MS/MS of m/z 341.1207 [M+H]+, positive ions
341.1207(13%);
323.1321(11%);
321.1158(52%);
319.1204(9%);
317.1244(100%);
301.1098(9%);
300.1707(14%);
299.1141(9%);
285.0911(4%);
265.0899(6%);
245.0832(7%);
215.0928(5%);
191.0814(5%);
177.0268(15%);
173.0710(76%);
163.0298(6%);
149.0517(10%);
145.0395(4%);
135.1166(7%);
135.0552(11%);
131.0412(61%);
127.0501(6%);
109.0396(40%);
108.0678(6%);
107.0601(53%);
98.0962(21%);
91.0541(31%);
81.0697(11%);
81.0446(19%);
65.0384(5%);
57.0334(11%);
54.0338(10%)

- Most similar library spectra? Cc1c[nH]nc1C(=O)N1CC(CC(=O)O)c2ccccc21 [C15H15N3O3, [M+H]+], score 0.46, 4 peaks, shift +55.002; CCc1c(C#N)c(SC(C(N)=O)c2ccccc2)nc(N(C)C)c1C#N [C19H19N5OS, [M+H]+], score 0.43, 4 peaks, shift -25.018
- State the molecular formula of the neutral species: C15H15F3N4O2
- 2D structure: c1cc(NC(=O)CC)ccc1NC(=O)c1cc(C(F)(F)F)nn1C
- MS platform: Orbitrap ID-X, MSn scans merged into one pseudo-MS2
- CE: stepped or merged NCE 15/20/40/60
